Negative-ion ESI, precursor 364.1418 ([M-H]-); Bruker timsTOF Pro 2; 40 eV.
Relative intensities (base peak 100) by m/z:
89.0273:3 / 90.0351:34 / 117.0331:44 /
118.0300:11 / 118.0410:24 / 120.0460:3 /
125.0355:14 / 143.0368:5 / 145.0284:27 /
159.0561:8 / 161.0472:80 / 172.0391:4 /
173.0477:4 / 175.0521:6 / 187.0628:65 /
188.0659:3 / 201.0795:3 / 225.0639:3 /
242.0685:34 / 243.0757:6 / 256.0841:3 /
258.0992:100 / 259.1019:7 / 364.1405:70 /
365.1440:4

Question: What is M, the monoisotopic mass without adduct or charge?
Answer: 365.1488
Question: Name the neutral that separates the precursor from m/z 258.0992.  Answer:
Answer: C7H6O
Question: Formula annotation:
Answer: C19H19N5O3
Question: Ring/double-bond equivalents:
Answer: 13
Question: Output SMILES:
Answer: COc1ccc(CN2CCC(NC(=O)c3ccc4[nH]nnc4c3)C2=O)cc1
Question: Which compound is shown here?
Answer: N-{1-[(4-methoxyphenyl)methyl]-2-oxopyrrolidin-3-yl}-1H-1,2,3-benzotriazole-5-carboxamide
